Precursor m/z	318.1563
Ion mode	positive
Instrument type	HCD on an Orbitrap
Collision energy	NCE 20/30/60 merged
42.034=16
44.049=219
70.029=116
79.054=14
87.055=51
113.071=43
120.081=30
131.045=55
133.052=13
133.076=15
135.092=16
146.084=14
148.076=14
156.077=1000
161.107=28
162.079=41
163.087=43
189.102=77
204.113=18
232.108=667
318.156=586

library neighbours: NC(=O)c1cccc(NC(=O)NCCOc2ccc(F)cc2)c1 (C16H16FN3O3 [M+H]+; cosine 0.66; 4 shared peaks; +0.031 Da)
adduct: [M+H]+
candidate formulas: C15H19N5O3 (+0.7 ppm), C11H24FNO8 (+1.4 ppm), C13H24N3O4P (-4.5 ppm), C14H23NO7 (+5.0 ppm); 17 CHNOPSFCl formulas within 5 ppm
formula: C15H19N5O3
fragments: 232.108 C12H14N3O2+, 156.077 C6H10N3O2+, 44.049 C2H6N+
smiles: Cc1nn(CCNC(=O)N2CCNC2=O)c(C)c1-c1ccco1
